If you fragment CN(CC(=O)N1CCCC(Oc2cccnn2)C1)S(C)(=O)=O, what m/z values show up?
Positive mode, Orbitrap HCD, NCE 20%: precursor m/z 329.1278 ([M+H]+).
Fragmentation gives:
84.0806, 14
122.0269, 22
154.1099, 5
162.0583, 6
167.0484, 4
179.0485, 8
190.0531, 7
233.0955, 100
